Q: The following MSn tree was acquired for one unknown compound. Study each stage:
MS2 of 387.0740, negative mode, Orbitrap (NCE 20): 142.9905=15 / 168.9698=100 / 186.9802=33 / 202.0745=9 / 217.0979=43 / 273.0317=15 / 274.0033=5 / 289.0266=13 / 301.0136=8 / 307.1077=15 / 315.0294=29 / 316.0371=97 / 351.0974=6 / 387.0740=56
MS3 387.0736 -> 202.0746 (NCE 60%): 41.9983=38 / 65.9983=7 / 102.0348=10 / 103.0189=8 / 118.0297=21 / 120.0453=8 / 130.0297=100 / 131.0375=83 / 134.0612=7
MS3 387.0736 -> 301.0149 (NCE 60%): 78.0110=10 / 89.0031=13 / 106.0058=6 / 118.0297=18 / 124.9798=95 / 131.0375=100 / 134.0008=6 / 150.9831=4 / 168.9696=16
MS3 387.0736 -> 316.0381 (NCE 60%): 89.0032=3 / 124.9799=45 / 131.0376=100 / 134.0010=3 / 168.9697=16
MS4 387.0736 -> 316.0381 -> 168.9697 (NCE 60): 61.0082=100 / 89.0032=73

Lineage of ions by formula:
C19H16ClN2O5- -(C8H6ClO3)-> C11H10N2O2-
C19H16ClN2O5- -(C3H5NO)-> C16H11ClNO4-
Question: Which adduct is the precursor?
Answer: [M-H]-
Question: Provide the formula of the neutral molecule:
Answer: C19H17ClN2O5
Question: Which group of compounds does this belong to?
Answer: Phenols / Benzenediols
Question: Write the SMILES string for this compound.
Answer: CCNC(=O)c1noc(-c2cc(Cl)c(O)cc2O)c1-c1ccc(OC)cc1
